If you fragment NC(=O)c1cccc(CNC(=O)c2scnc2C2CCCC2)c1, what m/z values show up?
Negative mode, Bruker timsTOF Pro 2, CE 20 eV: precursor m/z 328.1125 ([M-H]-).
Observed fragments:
| m/z | rel. int. |
|---|---|
| 125.0434 | 67 |
| 152.0537 | 167 |
| 157.0405 | 25 |
| 175.0511 | 999 |
| 328.1131 | 84 |
CCS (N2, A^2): 181.8
